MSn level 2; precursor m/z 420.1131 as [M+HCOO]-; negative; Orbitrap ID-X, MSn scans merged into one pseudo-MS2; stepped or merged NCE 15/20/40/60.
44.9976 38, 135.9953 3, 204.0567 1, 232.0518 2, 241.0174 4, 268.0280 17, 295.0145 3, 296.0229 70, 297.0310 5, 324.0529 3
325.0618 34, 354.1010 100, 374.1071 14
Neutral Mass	375.1150
Candidate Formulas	C19H19ClFN3O2 (-0.2 ppm), C16H20ClF2N3O3 (-3.3 ppm), C20H14FN5O2 (+4.6 ppm); 50 CHNOPSFCl formulas within 5 ppm
Formula	C19H19ClFN3O2
Fragments	374.1071 C19H18ClFN3O2-, 354.1010 C19H17ClN3O2-, 296.0229 C15H7ClN3O2-
Smiles	CCOc1cc2ncnc(NCc3c(F)cccc3Cl)c2cc1OCC
